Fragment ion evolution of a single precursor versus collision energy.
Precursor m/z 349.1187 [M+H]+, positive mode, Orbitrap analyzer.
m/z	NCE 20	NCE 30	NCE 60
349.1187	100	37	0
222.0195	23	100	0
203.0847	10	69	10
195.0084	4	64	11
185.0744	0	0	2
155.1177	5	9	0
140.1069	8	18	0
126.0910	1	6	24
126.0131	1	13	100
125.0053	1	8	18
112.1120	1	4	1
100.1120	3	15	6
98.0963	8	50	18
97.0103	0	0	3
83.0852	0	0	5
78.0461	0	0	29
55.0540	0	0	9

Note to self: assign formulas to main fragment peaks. 222.0195 C8H7F3NOS+, 203.0847 C8H15N2O2S+, 140.1069 C8H14NO+, 126.0910 C7H12NO+, 125.0053 C6H5OS+, 100.1120 C6H14N+, 98.0963 C6H12N+, 78.0461 C6H6+
Molecular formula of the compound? C15H19F3N2O2S
Structure, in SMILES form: O=C(CN=S(=O)(c1ccccc1)C(F)(F)F)N1CCCCCC1
